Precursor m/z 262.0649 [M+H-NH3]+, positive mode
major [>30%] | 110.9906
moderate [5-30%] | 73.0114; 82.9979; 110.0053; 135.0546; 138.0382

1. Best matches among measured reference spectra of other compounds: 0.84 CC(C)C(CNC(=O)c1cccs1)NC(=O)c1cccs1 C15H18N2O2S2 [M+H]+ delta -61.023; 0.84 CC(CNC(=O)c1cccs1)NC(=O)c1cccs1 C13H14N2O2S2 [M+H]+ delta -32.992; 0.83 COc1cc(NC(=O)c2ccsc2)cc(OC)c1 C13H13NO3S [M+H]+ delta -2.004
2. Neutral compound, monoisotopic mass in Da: 278.0837
3. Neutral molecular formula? C12H14N4O2S
4. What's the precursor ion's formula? C12H12N3O2S+
5. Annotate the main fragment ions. 138.0382 C7H8NS+; 135.0546 C7H7N2O+; 110.9906 C5H3OS+; 110.0053 C5H4NS+
6. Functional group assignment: amide, thiophene, pyrazole
7. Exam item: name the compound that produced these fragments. 2-methyl-3-(1H-pyrazol-1-yl)-2-[(thiophen-3-yl)formamido]propanamide
8. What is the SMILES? CC(Cn1cccn1)(NC(=O)c1ccsc1)C(N)=O
9. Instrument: Bruker timsTOF Pro 2
10. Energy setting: 40 eV
11. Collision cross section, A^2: 160.2
